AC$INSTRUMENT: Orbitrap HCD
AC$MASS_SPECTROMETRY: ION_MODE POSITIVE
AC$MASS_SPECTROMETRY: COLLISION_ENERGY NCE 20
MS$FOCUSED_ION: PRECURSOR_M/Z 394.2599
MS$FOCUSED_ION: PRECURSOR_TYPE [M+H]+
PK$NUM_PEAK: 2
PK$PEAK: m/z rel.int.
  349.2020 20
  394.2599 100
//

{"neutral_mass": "393.2529", "fragments": "349.2020 C21H25N4O+", "formula": "C23H31N5O", "smiles": "CN(C)CC1CC(O)CN1c1cc(N2CCC(=Cc3ccccc3)CC2)ncn1"}
